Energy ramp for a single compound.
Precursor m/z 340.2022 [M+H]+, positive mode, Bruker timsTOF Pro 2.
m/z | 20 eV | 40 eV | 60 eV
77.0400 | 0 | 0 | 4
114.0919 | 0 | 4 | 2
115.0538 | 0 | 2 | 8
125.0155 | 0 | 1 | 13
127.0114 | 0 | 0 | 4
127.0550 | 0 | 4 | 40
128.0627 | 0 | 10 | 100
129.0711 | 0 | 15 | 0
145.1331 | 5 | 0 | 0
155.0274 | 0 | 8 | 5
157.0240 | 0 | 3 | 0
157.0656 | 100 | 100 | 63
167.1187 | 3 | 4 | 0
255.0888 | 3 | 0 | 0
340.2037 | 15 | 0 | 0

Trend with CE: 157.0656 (C11H9O+) dominant early, 128.0627 (C10H8+) dominant late.
1. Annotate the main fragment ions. 157.0656 C11H9O+; 129.0711 C10H9+; 128.0627 C10H8+; 127.0550 C10H7+
2. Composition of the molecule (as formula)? C20H25N3O2
3. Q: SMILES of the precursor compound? CN1C2CCC1CN(C(=O)NC(c1ccccc1)c1ccco1)CC2
4. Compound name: N-[(furan-2-yl)(phenyl)methyl]-9-methyl-3,9-diazabicyclo[4.2.1]nonane-3-carboxamide
